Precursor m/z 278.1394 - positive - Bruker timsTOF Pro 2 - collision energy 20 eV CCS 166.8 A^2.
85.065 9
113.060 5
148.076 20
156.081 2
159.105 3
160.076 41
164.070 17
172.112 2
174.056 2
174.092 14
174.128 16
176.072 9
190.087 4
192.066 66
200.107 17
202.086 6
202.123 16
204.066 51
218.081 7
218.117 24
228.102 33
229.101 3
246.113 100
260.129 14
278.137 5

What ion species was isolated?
[M+H]+
Formula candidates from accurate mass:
C15H19NO4 (+2.6 ppm), C9H20N5O3P (+6.3 ppm), C12H23NO4S (-9.6 ppm); 16 CHNOPSFCl formulas within 10 ppm
Which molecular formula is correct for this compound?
C15H19NO4
Neutral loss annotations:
CH4O (methanol) to 246.113
Functional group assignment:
carboxylic acid; amide; methoxy; benzene ring
SMILES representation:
C(OC)(C(=O)Nc1cc(C(=O)O)c(C)cc1C)C1CC1
